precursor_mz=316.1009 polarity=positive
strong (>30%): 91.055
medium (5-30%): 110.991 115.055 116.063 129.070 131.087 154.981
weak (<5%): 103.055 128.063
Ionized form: [M+H]+
So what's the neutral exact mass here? 315.0929
Molecular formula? C17H17NO3S
Exercise: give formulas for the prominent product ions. 154.981 C6H3O3S+; 131.087 C10H11+; 129.070 C10H9+; 128.063 C10H8+; 116.063 C9H8+; 115.055 C9H7+; 110.991 C5H3OS+; 91.055 C7H7+
Characteristic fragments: 91.055 = benzyl/tropylium
Key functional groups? carboxylic acid, amide, benzene ring, thiophene
2D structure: CN(C(=O)c1ccc(C(=O)O)s1)C1CCc2ccccc2C1
Q: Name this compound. 5-[methyl(1,2,3,4-tetrahydronaphthalen-2-yl)carbamoyl]thiophene-2-carboxylic acid
Instrument: Bruker timsTOF Pro 2
Energy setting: 60 eV
CCS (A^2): 175.0
